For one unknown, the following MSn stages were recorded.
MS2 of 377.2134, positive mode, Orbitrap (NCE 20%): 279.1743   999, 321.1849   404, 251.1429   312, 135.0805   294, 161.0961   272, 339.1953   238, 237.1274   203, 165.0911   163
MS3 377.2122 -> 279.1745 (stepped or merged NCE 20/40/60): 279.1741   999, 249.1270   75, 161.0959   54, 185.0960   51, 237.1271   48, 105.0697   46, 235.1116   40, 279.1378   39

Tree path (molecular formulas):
C22H30FO4+ -(C2H7FO3)-> C20H23O+
Question: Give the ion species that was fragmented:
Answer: [M+H]+
Question: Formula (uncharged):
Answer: C22H29FO4
Question: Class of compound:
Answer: Lipids and lipid-like molecules > Steroids and steroid derivatives > Pregnane steroids
Question: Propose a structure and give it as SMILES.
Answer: CC(=O)C1(O)CCC2C3CC(C)C4=CC(=O)C=CC4(C)C3(F)C(O)CC21C
Question: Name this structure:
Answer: fluorometholone
